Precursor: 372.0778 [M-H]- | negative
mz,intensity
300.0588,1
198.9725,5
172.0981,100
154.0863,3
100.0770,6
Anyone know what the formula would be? C17H21Cl2NO4
Structure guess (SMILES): C1COCCC1N(CCC(=O)O)C(=O)CCc1cccc(Cl)c1Cl
Instrument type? Bruker timsTOF Pro 2
Energy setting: 40 eV
CCS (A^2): 188.6
